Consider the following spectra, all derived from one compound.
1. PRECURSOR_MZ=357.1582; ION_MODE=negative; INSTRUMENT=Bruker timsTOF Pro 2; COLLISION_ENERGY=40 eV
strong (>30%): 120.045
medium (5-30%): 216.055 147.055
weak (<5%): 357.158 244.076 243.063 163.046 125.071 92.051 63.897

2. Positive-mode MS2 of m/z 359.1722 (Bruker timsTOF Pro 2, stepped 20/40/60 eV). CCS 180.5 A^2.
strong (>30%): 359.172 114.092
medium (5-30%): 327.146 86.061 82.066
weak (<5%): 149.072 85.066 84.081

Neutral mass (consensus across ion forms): 358.1655 from 357.1582 as [M-H]-, 358.1649 from 359.1722 as [M+H]+
- Best-fit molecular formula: C18H22N4O4
- What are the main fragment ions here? from the [M+H]+ precursor, 327.146 C17H19N4O3+, 114.092 C6H12NO+, 86.061 C4H8NO+, 84.081 C5H10N+, 82.066 C5H8N+
- Resolved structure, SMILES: COC1CCN(Cc2nc(C(=O)N3CCc4ccnc(O)c4C3)co2)C1
- Common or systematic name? 7-{2-[(3-methoxypyrrolidin-1-yl)methyl]-1,3-oxazole-4-carbonyl}-5,6,7,8-tetrahydro-2,7-naphthyridin-1-ol
